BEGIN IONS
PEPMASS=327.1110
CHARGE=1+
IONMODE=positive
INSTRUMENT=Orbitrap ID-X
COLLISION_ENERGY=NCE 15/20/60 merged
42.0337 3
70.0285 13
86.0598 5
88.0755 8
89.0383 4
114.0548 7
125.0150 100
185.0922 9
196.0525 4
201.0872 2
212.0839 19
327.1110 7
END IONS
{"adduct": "[M+H]+", "formula": "C15H19ClN2O4", "smiles": "O=C(O)CCN(Cc1ccc(Cl)cc1)C(=O)N1CCOCC1"}
